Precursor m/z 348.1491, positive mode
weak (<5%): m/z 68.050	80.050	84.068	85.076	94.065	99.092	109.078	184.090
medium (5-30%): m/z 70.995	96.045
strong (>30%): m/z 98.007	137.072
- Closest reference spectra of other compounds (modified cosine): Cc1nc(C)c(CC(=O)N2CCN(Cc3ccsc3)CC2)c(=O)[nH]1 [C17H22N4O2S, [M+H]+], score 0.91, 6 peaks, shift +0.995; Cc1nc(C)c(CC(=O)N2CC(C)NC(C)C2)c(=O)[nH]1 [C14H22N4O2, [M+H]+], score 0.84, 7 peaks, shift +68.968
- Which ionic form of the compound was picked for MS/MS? [M+H]+
- Formula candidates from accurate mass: C16H21N5O2S (+0.7 ppm), C9H24ClFN7O2P (+4.8 ppm), C11H27FN3O4PS (-7.4 ppm); 62 CHNOPSFCl formulas within 10 ppm
- What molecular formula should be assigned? C16H21N5O2S
- Main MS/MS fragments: 137.072 C7H9N2O+, 98.007 C4H4NS+, 96.045 C5H6NO+
- Please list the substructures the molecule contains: amide; tertiary amine; piperazine; thiazole; pyrimidine
- Give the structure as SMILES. Cc1nc(C)c(CC(=O)N2CCN(Cc3cscn3)CC2)c(=O)[nH]1
- State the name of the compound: 2,6-dimethyl-5-(2-oxo-2-{4-[(1,3-thiazol-4-yl)methyl]piperazin-1-yl}ethyl)-3,4-dihydropyrimidin-4-one
- Which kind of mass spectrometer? Bruker timsTOF Pro 2
- CE: 60 eV
- CCS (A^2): 178.0
